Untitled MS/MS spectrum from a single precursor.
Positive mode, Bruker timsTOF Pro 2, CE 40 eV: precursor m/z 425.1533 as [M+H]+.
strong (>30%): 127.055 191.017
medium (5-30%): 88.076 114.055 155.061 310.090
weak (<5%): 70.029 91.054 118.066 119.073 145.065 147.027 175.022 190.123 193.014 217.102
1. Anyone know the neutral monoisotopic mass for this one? 424.1457
2. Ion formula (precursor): C23H25N2O4S+
3. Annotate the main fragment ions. 191.017 C10H7O2S+; 127.055 C10H7+; 88.076 C4H10NO+
4. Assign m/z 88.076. C4H10NO+
5. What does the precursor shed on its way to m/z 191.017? C13H18N2O2
6. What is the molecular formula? C23H24N2O4S
7. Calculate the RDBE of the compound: 13
8. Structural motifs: amide; sulfonamide; benzene ring; morpholine
9. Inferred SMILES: O=C(C(Cc1ccccc1)NS(=O)(=O)c1ccc2ccccc2c1)N1CCOCC1
